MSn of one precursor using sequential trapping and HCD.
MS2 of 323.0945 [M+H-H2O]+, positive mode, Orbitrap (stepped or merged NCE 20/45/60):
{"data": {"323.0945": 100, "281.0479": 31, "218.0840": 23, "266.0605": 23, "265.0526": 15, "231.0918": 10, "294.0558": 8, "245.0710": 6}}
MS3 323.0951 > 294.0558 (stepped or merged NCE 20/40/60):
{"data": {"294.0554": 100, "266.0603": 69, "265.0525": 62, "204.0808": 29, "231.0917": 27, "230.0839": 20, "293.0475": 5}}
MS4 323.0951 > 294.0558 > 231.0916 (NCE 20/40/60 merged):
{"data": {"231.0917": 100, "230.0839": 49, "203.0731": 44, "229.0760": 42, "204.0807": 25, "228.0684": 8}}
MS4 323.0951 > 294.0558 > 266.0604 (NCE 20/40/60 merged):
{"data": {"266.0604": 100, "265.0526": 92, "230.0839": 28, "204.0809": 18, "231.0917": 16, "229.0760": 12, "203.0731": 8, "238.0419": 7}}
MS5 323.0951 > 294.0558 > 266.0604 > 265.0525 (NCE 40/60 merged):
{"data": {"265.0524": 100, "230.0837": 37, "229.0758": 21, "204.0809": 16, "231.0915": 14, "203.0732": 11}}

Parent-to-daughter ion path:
C19H16ClN2O+ -(C2H5)-> C17H11ClN2O+ -(CClO)-> C16H11N2+
C19H16ClN2O+ -(C2H5)-> C17H11ClN2O+ -(CO)-> C16H11ClN2+ -(H)-> C16H10ClN2+
formula: C19H17ClN2O2
smiles: CCCN1C(=O)C(O)(c2c[nH]c3ccccc23)c2cc(Cl)ccc21
